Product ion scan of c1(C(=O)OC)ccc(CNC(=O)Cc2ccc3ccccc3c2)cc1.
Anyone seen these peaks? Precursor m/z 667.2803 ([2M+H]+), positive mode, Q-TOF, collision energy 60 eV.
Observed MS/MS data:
major (>30%): 149.0605
moderate (5-30%): 121.0659; 141.0697; 302.1195; 334.1461
minor (<5%): 166.0865; 285.0898
